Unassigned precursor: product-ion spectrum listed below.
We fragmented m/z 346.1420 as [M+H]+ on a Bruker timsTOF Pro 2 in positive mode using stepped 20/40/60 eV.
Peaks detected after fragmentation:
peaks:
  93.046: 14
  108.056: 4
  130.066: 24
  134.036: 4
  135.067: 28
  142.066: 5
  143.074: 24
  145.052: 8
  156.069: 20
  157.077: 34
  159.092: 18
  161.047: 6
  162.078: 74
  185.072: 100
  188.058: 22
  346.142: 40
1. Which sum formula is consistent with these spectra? C18H15N7O
2. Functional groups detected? urea, benzene ring, pyridine
3. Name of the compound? 3-[(quinolin-4-yl)methyl]-1-[2-(1H-1,2,4-triazol-1-yl)pyridin-3-yl]urea
4. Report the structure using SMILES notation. N(Cc1ccnc2ccccc12)C(=O)Nc1cccnc1-n1cncn1
